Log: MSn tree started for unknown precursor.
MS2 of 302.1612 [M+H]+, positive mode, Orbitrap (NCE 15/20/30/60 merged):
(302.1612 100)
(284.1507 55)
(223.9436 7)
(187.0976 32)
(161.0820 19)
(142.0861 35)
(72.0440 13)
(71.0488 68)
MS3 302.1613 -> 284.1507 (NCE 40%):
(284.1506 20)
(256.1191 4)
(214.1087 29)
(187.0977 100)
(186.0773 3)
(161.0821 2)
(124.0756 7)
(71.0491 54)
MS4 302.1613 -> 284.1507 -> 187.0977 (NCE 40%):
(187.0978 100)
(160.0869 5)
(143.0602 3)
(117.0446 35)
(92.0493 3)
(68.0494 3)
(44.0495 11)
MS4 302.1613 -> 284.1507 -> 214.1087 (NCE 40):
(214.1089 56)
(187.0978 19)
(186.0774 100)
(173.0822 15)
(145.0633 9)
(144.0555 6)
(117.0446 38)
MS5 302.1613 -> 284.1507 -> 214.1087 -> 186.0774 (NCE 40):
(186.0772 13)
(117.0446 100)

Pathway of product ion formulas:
C15H20N5O2+ -(H2O)-> C15H18N5O+ -(C5H7NO)-> C10H11N4+
C15H20N5O2+ -(H2O)-> C15H18N5O+ -(C4H6O)-> C11H12N5+ -(C2H4)-> C9H8N5+
Formula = C15H19N5O2
Smiles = O=C(NCCNc1cc(-n2cccc2)ncn1)C1CCCO1
